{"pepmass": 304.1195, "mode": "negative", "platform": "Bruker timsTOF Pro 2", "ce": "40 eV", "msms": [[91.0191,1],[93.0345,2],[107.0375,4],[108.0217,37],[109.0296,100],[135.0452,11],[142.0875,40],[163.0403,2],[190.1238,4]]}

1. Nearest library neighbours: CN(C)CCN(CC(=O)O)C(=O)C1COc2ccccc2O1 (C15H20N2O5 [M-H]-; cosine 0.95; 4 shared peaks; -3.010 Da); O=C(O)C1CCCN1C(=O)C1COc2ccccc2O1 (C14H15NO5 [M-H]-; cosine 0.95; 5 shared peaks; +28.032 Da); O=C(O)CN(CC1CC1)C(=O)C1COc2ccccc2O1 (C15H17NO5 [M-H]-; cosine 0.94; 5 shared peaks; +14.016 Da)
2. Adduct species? [M-H]-
3. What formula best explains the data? C16H19NO5
4. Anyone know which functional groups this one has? carboxylic acid; amide; benzene ring
5. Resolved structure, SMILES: O=C(NC1(C(=O)O)CCCCC1)C1COc2ccccc2O1
6. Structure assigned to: 1-(2,3-dihydro-1,4-benzodioxine-2-amido)cyclohexane-1-carboxylic acid
